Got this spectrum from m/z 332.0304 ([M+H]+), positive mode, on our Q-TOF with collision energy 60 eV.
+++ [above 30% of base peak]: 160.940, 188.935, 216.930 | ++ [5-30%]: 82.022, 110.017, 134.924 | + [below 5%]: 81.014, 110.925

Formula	C13H15BrFNO3
Smiles	CCOc1ccc(Br)c(C(=O)NC2CC(O)C2)c1F
Name	6-bromo-3-ethoxy-2-fluoro-N-[(1s,3s)-3-hydroxycyclobutyl]benzamide
